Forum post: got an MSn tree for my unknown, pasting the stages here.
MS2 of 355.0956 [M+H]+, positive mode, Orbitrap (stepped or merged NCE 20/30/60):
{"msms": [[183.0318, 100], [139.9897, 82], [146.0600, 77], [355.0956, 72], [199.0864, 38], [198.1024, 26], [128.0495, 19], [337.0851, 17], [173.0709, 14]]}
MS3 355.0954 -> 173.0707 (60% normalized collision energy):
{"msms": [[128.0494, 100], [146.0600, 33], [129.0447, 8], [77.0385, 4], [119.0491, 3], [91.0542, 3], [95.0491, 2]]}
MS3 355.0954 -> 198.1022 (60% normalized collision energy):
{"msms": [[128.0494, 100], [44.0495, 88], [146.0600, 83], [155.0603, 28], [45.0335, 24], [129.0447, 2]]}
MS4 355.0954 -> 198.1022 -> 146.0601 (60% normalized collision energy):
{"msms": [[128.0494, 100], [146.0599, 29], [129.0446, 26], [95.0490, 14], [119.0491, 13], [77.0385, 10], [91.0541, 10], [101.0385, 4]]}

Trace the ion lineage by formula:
C18H16ClN4O2+ -(C8H7ClN2O)-> C10H9N2O+
C18H16ClN4O2+ -(C6H4ClNO2)-> C12H12N3+
1. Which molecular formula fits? C18H15ClN4O2
2. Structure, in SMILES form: O=C(NCCNC(=O)c1cccnc1Cl)c1ccc2ccccc2n1
3. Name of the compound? N-(2-{[(2-chloro-3-pyridinyl)carbonyl]amino}ethyl)-2-quinolinecarboxamide
